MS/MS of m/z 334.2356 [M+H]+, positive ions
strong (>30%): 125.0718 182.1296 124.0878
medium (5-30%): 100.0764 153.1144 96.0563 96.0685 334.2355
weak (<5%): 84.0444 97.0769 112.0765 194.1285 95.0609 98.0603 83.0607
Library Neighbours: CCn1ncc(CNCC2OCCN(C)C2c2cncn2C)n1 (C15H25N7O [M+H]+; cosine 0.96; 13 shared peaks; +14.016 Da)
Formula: C16H27N7O
Precursor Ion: C16H28N7O+
Groups: secondary amine, tertiary amine, morpholine, imidazole
Smiles: CCn1nc(C)c(CNCC2OCCN(C)C2c2cncn2C)n1
Instrument: Bruker timsTOF Pro 2
Collision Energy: 20/40/60 eV combined
Ccs: 176.6
